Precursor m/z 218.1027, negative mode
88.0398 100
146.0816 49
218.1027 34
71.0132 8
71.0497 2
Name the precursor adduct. [M-H]-
Computed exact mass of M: 219.1107
Formula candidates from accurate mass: C10H18FNOS (+3.0 ppm), C9H17NO5 (-3.2 ppm), C5H13F4N5 (-3.3 ppm)
What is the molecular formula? C9H17NO5
Peak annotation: 146.0816 C6H12NO3-; 88.0398 C3H6NO2-; 71.0132 C3H3O2-
To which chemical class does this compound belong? Organooxygen compounds / Alcohols and polyols
Putative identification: pantothenic acid
Give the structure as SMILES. CC(C)(CO)C(O)C(=O)NCCC(=O)O
Natural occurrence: Caenorhabditis elegans
Which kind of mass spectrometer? Orbitrap ID-X
Which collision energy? 20% (normalized)
